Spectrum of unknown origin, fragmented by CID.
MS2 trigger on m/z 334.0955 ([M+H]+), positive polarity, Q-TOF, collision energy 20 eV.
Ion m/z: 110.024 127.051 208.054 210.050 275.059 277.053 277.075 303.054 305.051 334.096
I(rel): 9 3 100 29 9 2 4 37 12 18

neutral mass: 333.0880
precursor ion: C16H17ClN3O3+
fragments: 303.054 C15H12ClN2O3+; 277.075 C14H14ClN2O2+; 275.059 C14H12ClN2O2+; 208.054 C11H11ClNO+; 127.051 C5H7N2O2+; 110.024 C5H4NO2+
neutral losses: CH5N (methylamine) to 303.054
formula: C16H16ClN3O3
rdbe: 10
groups: amide, lactam, benzene ring, aryl chloride
smiles: Cc1ocnc1C(=O)NC1CC(=O)N(C)C1c1ccc(Cl)cc1
